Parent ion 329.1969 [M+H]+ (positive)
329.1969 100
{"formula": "C18H24N4O2", "groups": "lactam; piperidine; morpholine; pyrrolidine; pyrimidine", "smiles": "CN1CC2(CC3CCC(C2)N3c2ccnc(C3CC3)n2)OCC1=O", "name": "8-(2-cyclopropylpyrimidin-4-yl)-4'-methyl-8-azaspiro[bicyclo[3.2.1]octane-3,2'-morpholin]-5'-one", "instrument": "Orbitrap ID-X", "collision_energy": "20% (normalized)"}
